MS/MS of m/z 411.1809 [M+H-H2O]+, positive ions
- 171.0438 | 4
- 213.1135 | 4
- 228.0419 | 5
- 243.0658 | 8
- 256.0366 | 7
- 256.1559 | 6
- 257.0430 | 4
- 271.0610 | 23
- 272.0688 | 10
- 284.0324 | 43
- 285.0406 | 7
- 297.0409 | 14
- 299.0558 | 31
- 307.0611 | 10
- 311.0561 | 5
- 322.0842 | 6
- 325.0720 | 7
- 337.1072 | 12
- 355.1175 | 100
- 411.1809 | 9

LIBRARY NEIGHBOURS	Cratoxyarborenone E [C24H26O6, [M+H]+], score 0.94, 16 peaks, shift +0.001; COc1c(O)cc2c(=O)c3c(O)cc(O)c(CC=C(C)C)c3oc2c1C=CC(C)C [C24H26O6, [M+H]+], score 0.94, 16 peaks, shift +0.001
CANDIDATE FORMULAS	C24H28O7 (+1.6 ppm), C12H28F4N6O4S (+3.0 ppm), C16H33ClN4O5S (-4.3 ppm); 74 CHNOPSFCl formulas within 5 ppm
FORMULA	C24H28O7
FRAGMENTS	355.1175 C20H19O6+, 299.0558 C16H11O6+, 297.0409 C16H9O6+, 284.0324 C15H8O6+, 271.0610 C15H11O5+
NP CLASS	Shikimates and Phenylpropanoids; Xanthones
SMILES	COc1c(O)cc2oc3cc(O)c(CC=C(C)C)c(O)c3c(=O)c2c1CCC(C)(C)O
NAME	Garcinone d
REPORTED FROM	Garcinia mangostana, Garcinia morella, Garcinia dulcis, among others
INSTRUMENT	Orbitrap ID-X, MSn scans merged into one pseudo-MS2
COLLISION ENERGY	stepped or merged NCE 20/30/40/60
